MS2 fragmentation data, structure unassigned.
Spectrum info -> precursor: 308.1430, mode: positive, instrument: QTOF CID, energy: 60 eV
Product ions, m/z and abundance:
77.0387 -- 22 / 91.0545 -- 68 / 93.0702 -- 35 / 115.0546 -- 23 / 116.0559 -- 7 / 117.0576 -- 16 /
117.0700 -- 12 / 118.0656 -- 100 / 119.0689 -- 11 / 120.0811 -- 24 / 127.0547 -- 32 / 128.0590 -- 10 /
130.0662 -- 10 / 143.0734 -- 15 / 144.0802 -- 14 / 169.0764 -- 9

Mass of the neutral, [M+H]+ basis: 308.1430 - 1.0073 = 307.1357 Da
Elemental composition C15H21N3O2S (+0.9 ppm, RDBE 7), picked from 31 formulas within 10 ppm.
Fragment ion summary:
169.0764 C11H9N2+, loss of C4H13NO2S
120.0811 C8H10N+, loss of C7H12N2O2S
118.0656 C8H8N+, loss of C7H14N2O2S
117.0576 C8H7N+, loss of C7H15N2O2S
93.0702 C7H9+, loss of C8H13N3O2S
91.0545 C7H7+, loss of C8H15N3O2S; benzyl/tropylium
77.0387 C6H5+, loss of C9H17N3O2S; phenyl
Candidate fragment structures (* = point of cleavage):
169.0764 *Cc1ccccc1Cn1cccn1
120.0811 *Cc1ccccc1CN*
118.0656 *Cc1ccccc1CN*
117.0576 *Cc1ccccc1CN*
Match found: C15H21N3O2S / CCCCS(=O)(=O)NCc1ccccc1Cn1cccn1
